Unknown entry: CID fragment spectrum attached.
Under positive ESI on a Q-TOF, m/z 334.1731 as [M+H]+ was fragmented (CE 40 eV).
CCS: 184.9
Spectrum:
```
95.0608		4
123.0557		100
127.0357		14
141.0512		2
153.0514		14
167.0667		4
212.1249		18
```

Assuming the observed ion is [M+H]+, M is 334.1731 - 1.0073 = 333.1658 Da.
For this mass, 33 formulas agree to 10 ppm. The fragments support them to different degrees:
C13H27N5OS2 +0.4 ppm, 98%
C18H21F2N3O +1.7 ppm, 100%
C15H22F3N3O2 -1.8 ppm, 100%
C12H23N5O6 +3.0 ppm, 100%
C15H25F2N3OS -8.5 ppm, 100%
Same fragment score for C18H21F2N3O and C12H23N5O6; reported formula C18H21F2N3O (error +1.7 ppm, RDBE 9).
The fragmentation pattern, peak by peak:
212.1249 C12H16F2N+, loss of C6H6N2O
167.0667 C10H9F2+, loss of C8H13N3O
153.0514 C9H7F2+, loss of C9H15N3O
127.0357 C7H5F2+, loss of C11H17N3O
123.0557 C6H7N2O+, loss of C12H15F2N
95.0608 C5H7N2+, loss of C13H15F2NO
Fragment-to-structure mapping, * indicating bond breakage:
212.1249 *N1CCC(Cc2cc(F)cc(F)c2)CC1
127.0357 *Cc1cc(F)cc(F)c1
123.0557 *C(=O)c1cn[nH]c1CC
95.0608 *c1cn[nH]c1CC
Identified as CCc1[nH]ncc1C(=O)N1CCC(Cc2cc(F)cc(F)c2)CC1 (molecular formula C18H21F2N3O).
